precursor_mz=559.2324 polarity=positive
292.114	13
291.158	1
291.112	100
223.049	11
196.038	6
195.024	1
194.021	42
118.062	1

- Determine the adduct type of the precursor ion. [2M+Na]+
- Monoisotopic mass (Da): 268.1212
- Proposed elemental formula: C16H16N2O2
- Note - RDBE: 10
- Structure, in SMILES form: CC1=CCN(C(=O)c2cc3ccccc3[nH]c2=O)CC1
- Substance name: 3-(4-methyl-1,2,3,6-tetrahydropyridine-1-carbonyl)-1,2-dihydroquinolin-2-one
- Instrument: Bruker timsTOF Pro 2
- CE: 60 eV
- Collision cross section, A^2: 244.1
